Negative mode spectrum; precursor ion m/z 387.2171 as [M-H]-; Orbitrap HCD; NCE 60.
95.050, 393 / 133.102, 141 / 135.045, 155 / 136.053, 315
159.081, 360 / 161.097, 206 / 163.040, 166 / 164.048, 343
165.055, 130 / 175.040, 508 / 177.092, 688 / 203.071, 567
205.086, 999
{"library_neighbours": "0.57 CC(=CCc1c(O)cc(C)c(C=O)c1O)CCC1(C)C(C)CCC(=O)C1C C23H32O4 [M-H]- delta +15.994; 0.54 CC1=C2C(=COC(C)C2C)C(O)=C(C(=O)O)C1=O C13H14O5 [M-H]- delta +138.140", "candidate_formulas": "C17H25FN10 (-1.0 ppm), C23H32O5 (-1.5 ppm), C14H34FN4O5P (-1.8 ppm), C24H28N4O (-5.0 ppm); 29 CHNOPSFCl formulas within 5 ppm", "formula": "C23H32O5", "class": "Organooxygen compounds / Carbonyl compounds", "smiles": "CC(=CCc1c(O)cc(C)c(C=O)c1O)C(O)CC1(C)C(C)CCC(=O)C1C"}
